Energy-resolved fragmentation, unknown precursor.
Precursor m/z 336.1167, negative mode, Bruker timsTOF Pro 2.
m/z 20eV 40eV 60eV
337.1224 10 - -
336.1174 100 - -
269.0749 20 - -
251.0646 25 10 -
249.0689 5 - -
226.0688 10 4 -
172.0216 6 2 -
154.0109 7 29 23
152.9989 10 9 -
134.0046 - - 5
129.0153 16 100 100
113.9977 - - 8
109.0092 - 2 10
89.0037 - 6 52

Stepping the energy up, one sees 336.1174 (C16H16F2N3O3-) lose its lead to 129.0153 (C6H3F2O-).
adduct	[M-H]-
fragments	226.0688 C11H10F2NO2-, 154.0109 C7H2F2NO-, 129.0153 C6H3F2O-, 89.0037 C6HO-
formula	C16H17F2N3O3
smiles	CC(C)C(NC(=O)c1c(O)cc(F)cc1F)c1nc(C2CC2)no1
